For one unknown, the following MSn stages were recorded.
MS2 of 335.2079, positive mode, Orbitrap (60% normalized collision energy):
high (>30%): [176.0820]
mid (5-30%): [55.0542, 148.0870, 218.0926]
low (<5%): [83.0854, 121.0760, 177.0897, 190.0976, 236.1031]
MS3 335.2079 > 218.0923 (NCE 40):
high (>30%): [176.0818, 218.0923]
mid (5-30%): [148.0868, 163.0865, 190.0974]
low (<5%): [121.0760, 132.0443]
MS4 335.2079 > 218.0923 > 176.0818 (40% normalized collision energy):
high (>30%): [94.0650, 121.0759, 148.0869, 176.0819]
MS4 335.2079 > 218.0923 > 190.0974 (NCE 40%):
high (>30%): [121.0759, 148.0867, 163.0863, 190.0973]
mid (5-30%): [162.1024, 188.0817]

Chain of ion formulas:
C17H27N4O3+ -(C6H15NO)-> C11H12N3O2+ -(C2H2O)-> C9H10N3O+
C17H27N4O3+ -(C6H15NO)-> C11H12N3O2+ -(CO)-> C10H12N3O+
{"adduct": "[M+H]+", "formula": "C17H26N4O3", "smiles": "C(CO)(NC(=O)CCc1c(C)nc2cc(=O)[nH]n2c1C)C(C)CC"}
